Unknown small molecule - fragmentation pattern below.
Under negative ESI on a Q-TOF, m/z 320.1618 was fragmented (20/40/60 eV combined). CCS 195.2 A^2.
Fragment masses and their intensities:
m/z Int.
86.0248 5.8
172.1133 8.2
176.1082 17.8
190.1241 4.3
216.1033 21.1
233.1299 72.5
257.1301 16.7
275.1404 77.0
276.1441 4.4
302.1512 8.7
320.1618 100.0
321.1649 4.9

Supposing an [M-H]- ion, M works out to 320.1618 + 1.0073 = 321.1691 Da.
26 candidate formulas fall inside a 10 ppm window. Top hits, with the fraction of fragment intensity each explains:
C16H23N3O4 +0.7 ppm, 96%
C9H23N9O2S -1.4 ppm, 71%
C10H24N7O3P +3.9 ppm, 54%
With C16H23N3O4, the peak at m/z 172.1133 becomes C12H14N-; with C9H23N9O2S it stays unassigned.
Preferred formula C16H23N3O4 -- +0.7 ppm, RDBE 7, strongest fragment support.
Top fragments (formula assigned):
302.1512 C16H20N3O3-, loss of water (H2O)
275.1404 C15H19N2O3-, loss of formamide (or NH3 + CO) (CH3NO)
257.1301 C15H17N2O2-, loss of CH5NO2
233.1299 C13H17N2O2-, loss of C3H5NO2
216.1033 C13H14NO2-, loss of C3H8N2O2
190.1241 C12H16NO-, loss of C4H6N2O3
176.1082 C11H14NO-, loss of C5H8N2O3
172.1133 C12H14N-, loss of C4H8N2O4
86.0248 C3H4NO2-, loss of C13H18N2O2
Substructures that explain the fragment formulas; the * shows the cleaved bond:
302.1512 *C(CNC(=O)CNC(=O)c1ccc(C(C)(C)C)cc1)C(N)=O
275.1404 *C(O)CNC(=O)CNC(=O)c1ccc(C(C)(C)C)cc1
257.1301 *C(*)CNC(=O)CNC(=O)c1ccc(C(C)(C)C)cc1
233.1299 *NC(=O)CNC(=O)c1ccc(C(C)(C)C)cc1
Confirmed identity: 3-{2-[(4-tert-butylphenyl)formamido]acetamido}-2-hydroxypropanamide, C16H23N3O4, CC(C)(C)c1ccc(C(=O)NCC(=O)NCC(O)C(N)=O)cc1
